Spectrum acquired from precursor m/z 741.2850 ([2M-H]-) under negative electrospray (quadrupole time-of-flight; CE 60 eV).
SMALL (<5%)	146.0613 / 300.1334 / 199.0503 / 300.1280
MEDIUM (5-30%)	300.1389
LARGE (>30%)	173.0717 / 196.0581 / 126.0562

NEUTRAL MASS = 371.1457
FORMULA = C17H20F3N3O3
PRECURSOR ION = C34H39F6N6O6-
FRAGMENTS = 173.0717 C10H9N2O-; 146.0613 C9H8NO-; 126.0562 C6H8NO2-
RDBE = 8
SMILES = CC(C)C(NC(=O)NCc1cc(=O)[nH]c2ccccc12)C(O)C(F)(F)F
NAME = 1-[(2-oxo-1,2-dihydroquinolin-4-yl)methyl]-3-[(2S,3S)-1,1,1-trifluoro-2-hydroxy-4-methylpentan-3-yl]urea
